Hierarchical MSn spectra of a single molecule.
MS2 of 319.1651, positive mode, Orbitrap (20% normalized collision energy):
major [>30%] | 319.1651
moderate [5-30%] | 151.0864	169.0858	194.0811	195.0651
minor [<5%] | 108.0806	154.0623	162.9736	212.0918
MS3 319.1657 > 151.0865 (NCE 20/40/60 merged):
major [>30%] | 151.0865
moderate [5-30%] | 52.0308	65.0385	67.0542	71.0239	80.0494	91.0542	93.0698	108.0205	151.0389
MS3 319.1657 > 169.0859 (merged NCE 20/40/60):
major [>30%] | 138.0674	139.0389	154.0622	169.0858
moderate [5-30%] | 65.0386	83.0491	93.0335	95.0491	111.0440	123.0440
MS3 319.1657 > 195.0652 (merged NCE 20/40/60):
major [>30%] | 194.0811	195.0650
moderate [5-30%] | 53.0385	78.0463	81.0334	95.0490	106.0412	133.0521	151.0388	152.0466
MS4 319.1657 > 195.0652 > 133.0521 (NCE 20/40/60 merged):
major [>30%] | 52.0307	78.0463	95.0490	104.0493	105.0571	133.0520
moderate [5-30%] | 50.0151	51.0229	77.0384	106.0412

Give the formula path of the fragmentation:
C17H23N2O4+ -(C9H12O3)-> C8H11N2O+
C17H23N2O4+ -(C8H10N2O)-> C9H13O3+
C17H23N2O4+ -(C7H12N2)-> C10H11O4+
How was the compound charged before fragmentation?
[M+H]+
What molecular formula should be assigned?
C17H22N2O4
Molecular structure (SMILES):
COc1cc(C(=O)NN=C2CC3CCC2C3)cc(OC)c1OC
